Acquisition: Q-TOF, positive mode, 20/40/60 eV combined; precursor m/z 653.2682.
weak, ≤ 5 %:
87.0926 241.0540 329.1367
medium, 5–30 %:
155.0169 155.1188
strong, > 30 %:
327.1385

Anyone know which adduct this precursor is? [2M+H]+. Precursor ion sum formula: C30H45N4O8S2+. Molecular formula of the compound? C15H22N2O4S. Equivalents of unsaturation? 6. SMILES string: COc1ccc(S(=O)(=O)CC(C)C(=O)N2CCC(N)C2)cc1.
